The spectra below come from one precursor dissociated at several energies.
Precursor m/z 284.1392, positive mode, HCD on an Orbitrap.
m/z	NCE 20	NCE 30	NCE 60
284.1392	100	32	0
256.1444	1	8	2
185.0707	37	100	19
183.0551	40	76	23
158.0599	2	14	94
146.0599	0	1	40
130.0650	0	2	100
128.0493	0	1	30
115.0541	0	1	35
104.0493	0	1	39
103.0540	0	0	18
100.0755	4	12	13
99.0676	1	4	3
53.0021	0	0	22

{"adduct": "[M+H]+", "fragments": "185.0707 C11H9N2O+; 183.0551 C11H7N2O+; 100.0755 C5H10NO+; 53.0021 C3HO+", "formula": "C16H17N3O2", "name": "2-methyl-4-(4-phenylpyrimidine-5-carbonyl)morpholine", "smiles": "CC1CN(C(=O)c2cncnc2-c2ccccc2)CCO1"}
